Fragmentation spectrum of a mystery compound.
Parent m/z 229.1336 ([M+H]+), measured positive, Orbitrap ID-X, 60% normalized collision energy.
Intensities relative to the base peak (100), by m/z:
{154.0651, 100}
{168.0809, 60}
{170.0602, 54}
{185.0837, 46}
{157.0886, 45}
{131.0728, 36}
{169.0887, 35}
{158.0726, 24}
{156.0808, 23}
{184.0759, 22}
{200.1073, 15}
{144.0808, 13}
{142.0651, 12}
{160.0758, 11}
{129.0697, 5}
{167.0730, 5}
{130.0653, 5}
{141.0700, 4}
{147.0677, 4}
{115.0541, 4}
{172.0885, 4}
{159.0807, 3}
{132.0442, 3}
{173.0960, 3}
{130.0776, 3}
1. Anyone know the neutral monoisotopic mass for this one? 228.1263
2. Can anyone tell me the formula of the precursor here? C14H17N2O+
3. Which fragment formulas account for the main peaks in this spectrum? 185.0837 C12H11NO+, 170.0602 C11H8NO+, 168.0809 C12H10N+, 157.0886 C11H11N+, 154.0651 C11H8N+
4. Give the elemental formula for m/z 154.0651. C11H8N+
5. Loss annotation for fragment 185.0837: C2H6N
6. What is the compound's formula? C14H16N2O
7. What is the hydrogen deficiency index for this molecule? 8
8. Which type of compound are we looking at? Organoheterocyclic compounds > Indoles and derivatives > Indoles
9. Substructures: methoxy; secondary amine; benzene ring; indole
10. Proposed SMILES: COc1ccc2[nH]cc(C3=CCNCC3)c2c1
